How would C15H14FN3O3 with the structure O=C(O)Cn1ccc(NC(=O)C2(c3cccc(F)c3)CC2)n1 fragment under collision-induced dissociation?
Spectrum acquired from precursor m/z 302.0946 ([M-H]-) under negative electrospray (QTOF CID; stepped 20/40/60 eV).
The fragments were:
major (above 30% of base peak): 178.067 [C10H9FNO-]	211.088 [C13H11N2O-]	238.099 [C14H12N3O-]	258.104 [C14H13FN3O-]	302.094 [C15H13FN3O3-] | moderate (5-30%): 135.062 [C9H8F-] | minor (below 5%): 203.062	210.093
Collision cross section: 170.8
